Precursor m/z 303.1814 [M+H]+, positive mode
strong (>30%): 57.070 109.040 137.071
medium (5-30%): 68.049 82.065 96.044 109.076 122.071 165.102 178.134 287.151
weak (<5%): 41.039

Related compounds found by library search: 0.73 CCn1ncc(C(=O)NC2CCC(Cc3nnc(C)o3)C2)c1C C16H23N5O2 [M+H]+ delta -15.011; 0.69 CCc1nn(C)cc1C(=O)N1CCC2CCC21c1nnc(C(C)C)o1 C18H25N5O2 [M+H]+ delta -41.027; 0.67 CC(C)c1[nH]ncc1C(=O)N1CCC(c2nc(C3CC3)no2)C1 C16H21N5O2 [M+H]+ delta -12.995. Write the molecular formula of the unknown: C16H22N4O2. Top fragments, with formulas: 137.071 C7H9N2O+, 122.071 C6H8N3+, 109.076 C6H9N2+, 109.040 C5H5N2O+, 57.070 C4H9+. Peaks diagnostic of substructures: 57.070 = butyl cation. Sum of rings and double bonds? 8. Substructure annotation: amide; methoxy; pyridine; pyrazole. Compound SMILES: COc1ccc(N(C)C(=O)c2cc(C(C)(C)C)nn2C)cn1. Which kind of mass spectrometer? Orbitrap ID-X. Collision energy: NCE 60.
